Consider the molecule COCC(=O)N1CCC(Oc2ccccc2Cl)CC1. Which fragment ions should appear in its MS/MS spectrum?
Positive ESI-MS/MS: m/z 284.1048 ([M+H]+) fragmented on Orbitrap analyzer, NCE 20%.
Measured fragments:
strong (>30%): 98.0964 [C6H12N+] 102.0550 [C4H8NO2+] 128.1070 [C7H14NO+] 156.1019 [C8H14NO2+] 284.1054 [C14H19ClNO3+]
medium (5-30%): 44.0495 [C2H6N+] 84.0808 [C5H10N+] 96.0808 [C6H10N+]
